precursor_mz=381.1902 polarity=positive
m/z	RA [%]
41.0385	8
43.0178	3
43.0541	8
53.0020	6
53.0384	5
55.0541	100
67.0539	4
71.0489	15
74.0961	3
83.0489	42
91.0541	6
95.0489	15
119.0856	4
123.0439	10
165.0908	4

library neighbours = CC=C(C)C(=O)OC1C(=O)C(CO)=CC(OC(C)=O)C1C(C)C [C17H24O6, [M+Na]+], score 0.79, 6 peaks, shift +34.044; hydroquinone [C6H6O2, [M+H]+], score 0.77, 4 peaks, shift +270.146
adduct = [M+H]+
candidate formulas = C20H28O7 (-1.5 ppm), C9H21F5N10O (+2.4 ppm), C17H28N6S2 (+3.3 ppm), C13H25F5N4O3 (-4.6 ppm); 36 CHNOPSFCl formulas within 5 ppm
formula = C20H28O7
fragments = 123.0439 C7H7O2+, 95.0489 C6H7O+, 83.0489 C5H7O+, 71.0489 C4H7O+, 55.0541 C4H7+
rdbe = 7
class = Lipids and lipid-like molecules > Prenol lipids > Monoterpenoids
np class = Terpenoids > Sesquiterpenoids
smiles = CC(=CC)C(=O)OC1C=C(CO)C(=O)C(OC(=O)C(C)=CCO)C1C(C)C
reported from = Sphaeranthus confertifolius
instrument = Orbitrap ID-X
collision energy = NCE 60%
